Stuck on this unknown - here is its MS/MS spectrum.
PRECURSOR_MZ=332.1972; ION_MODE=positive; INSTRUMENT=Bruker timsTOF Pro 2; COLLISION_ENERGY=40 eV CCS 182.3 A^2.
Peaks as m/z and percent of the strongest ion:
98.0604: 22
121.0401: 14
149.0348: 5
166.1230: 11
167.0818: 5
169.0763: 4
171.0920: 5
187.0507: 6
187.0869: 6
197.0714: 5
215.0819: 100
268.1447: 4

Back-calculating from [M+H]+, 332.1972 - 1.0073 yields a neutral mass of 331.1899 Da.
We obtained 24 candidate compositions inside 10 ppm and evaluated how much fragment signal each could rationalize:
C9H27FN7O3P +0.7 ppm, 75%
C18H25N3O3 +1.0 ppm, 95%
C13H26ClN7O +3.6 ppm, 76%
C11H22FN9O2 +5.7 ppm, 85%
Fragment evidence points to C18H25N3O3; deviation +1.0 ppm, 8 rings plus double bonds.
Product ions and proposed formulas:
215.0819 C12H11N2O2+, loss of C6H15NO
187.0869 C11H11N2O+, loss of C7H15NO2
167.0818 C8H11N2O2+, loss of C10H15NO
166.1230 C10H16NO+, loss of C8H10N2O2
149.0348 C7H5N2O2+, loss of C11H21NO
121.0401 C6H5N2O+, loss of C12H21NO2
98.0604 C5H8NO+, loss of C13H18N2O2
Our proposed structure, O(CC)C(=O)c1cccnc1NC1CCC(C(=O)N2CCCC2)C1, matches the formula C18H25N3O3.
